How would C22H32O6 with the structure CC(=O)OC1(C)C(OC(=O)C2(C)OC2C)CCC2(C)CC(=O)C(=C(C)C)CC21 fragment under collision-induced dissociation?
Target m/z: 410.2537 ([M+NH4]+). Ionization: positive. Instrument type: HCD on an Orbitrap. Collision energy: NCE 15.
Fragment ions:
**high [>30%]** 217.1591 [C15H21O+]; 333.2064 [C20H29O4+]
**mid [5-30%]** 95.0856 [C7H11+]; 123.0805 [C8H11O+]
**low [<5%]** 189.1639 [C14H21+]; 393.2279 [C22H33O6+]
